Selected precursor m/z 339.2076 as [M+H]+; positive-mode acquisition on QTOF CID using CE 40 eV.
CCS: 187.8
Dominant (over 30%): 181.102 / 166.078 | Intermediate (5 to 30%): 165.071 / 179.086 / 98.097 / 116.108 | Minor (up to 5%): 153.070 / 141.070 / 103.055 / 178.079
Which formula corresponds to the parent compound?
C21H26N2O2
Give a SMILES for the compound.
OC1CC(CN(C)C(=O)NC(C)c2ccc(-c3ccccc3)cc2)C1
Can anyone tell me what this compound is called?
1-(1-{[1,1'-biphenyl]-4-yl}ethyl)-3-[(3-hydroxycyclobutyl)methyl]-3-methylurea
